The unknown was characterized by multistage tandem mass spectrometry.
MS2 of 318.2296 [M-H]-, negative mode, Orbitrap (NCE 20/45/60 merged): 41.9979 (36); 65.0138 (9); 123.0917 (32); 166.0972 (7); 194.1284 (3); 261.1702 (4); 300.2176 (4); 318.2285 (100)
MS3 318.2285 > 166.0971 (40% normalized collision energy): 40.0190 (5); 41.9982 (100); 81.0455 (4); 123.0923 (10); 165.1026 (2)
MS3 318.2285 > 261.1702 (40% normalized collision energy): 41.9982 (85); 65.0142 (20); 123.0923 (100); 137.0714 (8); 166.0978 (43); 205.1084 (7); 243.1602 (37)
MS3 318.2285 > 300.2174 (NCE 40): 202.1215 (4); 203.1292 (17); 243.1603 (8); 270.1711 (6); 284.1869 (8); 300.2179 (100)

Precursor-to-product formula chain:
C17H28N5O- -(C3H7N)-> C14H21N4O-
C17H28N5O- -(H2O)-> C17H26N5-
Q: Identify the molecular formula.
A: C17H29N5O
Q: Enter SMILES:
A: [nH]1nc(C(=O)NN=C2CC(C)(C)NC(C)(C)C2)cc1C(C)(C)C
